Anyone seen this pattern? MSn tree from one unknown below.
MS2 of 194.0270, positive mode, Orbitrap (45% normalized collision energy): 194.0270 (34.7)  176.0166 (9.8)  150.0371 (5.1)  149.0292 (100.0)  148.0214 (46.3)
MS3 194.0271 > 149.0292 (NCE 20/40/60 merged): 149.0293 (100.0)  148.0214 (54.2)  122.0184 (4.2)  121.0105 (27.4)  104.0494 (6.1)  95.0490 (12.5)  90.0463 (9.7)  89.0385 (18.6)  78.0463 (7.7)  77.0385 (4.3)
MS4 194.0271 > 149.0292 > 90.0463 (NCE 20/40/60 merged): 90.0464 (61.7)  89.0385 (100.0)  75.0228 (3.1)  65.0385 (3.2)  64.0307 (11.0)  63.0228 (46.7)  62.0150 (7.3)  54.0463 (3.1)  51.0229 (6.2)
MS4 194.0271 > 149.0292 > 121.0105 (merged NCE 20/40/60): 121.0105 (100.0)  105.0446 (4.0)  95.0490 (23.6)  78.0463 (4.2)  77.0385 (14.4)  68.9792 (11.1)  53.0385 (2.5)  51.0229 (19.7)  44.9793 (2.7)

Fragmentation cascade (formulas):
C9H8NO2S+ -(CHO2)-> C8H7NS+ -(CHNS)-> C7H6+
C9H8NO2S+ -(CHO2)-> C8H7NS+ -(CH2N)-> C7H5S+
adduct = [M+H]+
formula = C9H7NO2S
smiles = O=C(O)Cc1ccc2ncsc2c1
